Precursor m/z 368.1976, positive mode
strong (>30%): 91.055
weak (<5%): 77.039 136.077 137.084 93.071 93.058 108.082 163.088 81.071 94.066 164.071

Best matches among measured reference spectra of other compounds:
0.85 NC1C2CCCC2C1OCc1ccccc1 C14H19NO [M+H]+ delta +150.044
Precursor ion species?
[M+H]+
Enter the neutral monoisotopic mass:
367.1896
Write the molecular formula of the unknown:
C21H25N3O3
Present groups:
amide; lactam; benzene ring; pyridine
Resolved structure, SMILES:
CC(C)c1cc(C(=O)NC2CCCN(Cc3ccccc3)C2=O)cc(O)n1
Instrument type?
Bruker timsTOF Pro 2
Energy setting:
60 eV
CCS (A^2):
200.2
